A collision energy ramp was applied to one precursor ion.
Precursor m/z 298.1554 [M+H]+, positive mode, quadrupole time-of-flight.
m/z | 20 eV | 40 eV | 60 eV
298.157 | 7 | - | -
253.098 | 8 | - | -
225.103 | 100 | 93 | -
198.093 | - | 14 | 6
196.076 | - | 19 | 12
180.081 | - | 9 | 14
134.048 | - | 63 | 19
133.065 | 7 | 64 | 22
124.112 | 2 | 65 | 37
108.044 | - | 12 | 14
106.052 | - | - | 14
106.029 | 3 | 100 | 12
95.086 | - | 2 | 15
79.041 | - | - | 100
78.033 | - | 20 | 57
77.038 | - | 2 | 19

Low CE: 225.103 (C14H13N2O+) most intense. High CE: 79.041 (C5H5N+) most intense.
{"formula": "C17H19N3O2", "name": "N,N-dimethyl-3-phenyl-2-[(pyridin-3-yl)formamido]propanamide", "smiles": "C(=O)(NC(Cc1ccccc1)C(=O)N(C)C)c1cccnc1"}
